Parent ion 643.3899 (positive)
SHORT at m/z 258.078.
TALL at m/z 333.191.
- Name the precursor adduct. [2M+Na]+
- Which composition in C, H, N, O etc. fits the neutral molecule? C15H26N4O3
- Fragment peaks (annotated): 333.191 C15H26N4NaO3+
- Instrument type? Bruker timsTOF Pro 2
- Which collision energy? 20/40/60 eV combined
- CCS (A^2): 235.3
